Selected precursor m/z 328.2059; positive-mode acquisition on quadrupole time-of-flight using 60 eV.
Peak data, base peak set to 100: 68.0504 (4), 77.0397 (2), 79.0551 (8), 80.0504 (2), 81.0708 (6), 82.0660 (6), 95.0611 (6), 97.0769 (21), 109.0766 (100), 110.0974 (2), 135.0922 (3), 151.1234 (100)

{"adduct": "[M+H]+", "formula": "C16H29N3O2S", "name": "N-[3-(3,5-dimethyl-1H-pyrazol-1-yl)-2-methylpropyl]-2-methanesulfonylcyclohexan-1-amine", "smiles": "Cc1cc(C)n(CC(C)CNC2CCCCC2S(C)(=O)=O)n1"}
